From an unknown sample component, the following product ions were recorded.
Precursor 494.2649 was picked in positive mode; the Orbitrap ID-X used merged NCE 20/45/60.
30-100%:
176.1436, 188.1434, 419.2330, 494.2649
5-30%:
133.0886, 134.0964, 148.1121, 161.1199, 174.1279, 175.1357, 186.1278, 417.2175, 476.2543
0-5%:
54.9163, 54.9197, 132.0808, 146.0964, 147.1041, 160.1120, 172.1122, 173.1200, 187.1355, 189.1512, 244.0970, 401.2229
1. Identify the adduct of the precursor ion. [M+H]+
2. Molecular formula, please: C28H35N3O5
3. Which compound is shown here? Paraherquamide
4. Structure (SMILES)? CN1C(=O)C23CC4C1(CN2CCC3(C)O)CC1(C(=O)Nc2c1ccc1c2OC=CC(C)(C)O1)C4(C)C
5. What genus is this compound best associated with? Penicillium
